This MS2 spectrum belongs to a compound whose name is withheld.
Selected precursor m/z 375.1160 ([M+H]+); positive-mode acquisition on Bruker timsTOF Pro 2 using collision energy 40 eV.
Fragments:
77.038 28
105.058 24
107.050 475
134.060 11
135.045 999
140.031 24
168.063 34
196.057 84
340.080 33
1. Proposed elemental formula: C19H16F2N2O4
2. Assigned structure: O=C(O)c1ccc(CNC(=O)C2CCN(c3ccc(F)c(F)c3)C2=O)cc1
